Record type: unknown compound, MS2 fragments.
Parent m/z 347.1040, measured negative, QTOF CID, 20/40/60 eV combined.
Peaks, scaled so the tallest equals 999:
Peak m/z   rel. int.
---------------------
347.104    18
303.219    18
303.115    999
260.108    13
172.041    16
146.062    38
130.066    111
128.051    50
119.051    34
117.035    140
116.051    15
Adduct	[M-H]-
Neutral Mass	348.1110
Precursor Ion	C20H15N2O4-
Fragments	303.115 C19H15N2O2-; 130.066 C9H8N-; 117.035 C8H5O-
Neutral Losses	CO2 (carbon dioxide) to 303.115
Formula	C20H16N2O4
Rdbe	14
Groups	carboxylic acid; amide; benzene ring; indole; furan
Smiles	O=C(Cc1c[nH]c2ccccc12)NCc1c(C(=O)O)oc2ccccc12
